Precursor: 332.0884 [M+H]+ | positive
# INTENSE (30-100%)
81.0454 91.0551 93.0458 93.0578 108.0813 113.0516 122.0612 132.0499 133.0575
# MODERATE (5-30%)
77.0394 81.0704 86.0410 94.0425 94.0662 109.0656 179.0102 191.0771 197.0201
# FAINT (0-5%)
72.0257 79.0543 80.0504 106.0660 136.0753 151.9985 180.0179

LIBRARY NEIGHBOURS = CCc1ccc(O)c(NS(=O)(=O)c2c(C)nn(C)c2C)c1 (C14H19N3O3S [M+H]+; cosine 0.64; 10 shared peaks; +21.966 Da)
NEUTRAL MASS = 331.0802
CANDIDATE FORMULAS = C13H15F2N3O3S (+2.7 ppm), C16H11F6N (+4.7 ppm), C14H22NO2PS2 (-5.5 ppm), C15H22ClNOS2 (-6.1 ppm), C16H14FN3O2S (+6.2 ppm); 72 CHNOPSFCl formulas within 10 ppm
FORMULA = C13H15F2N3O3S
PRECURSOR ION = C13H16F2N3O3S+
SMILES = CCc1ccc(O)c(NS(=O)(=O)c2cnn(CC(F)F)c2)c1
INSTRUMENT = Bruker timsTOF Pro 2
COLLISION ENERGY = 60 eV
CCS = 173.5
